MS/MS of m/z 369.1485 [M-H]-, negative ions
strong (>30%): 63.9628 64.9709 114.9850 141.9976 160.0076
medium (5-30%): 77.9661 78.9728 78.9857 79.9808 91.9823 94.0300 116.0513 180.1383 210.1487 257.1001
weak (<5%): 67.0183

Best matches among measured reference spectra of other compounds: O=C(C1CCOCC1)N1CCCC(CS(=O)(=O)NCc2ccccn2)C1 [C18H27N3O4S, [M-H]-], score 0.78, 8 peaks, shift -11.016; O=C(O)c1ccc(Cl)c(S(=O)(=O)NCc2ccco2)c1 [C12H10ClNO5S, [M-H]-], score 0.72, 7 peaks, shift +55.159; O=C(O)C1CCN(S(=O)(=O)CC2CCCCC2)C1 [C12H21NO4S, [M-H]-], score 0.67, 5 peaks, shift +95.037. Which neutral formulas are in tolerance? C17H26N2O5S (-1.3 ppm), C16H24FN4O3P (-3.3 ppm), C15H31O6PS (-5.7 ppm), C23H19FN4 (-9.7 ppm); 86 CHNOPSFCl formulas within 10 ppm. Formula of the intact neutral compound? C17H26N2O5S. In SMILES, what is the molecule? O=C(C1CCOCC1)N1CCCC(CS(=O)(=O)NCc2ccco2)C1. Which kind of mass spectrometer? Bruker timsTOF Pro 2. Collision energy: 60 eV. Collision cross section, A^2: 183.9.
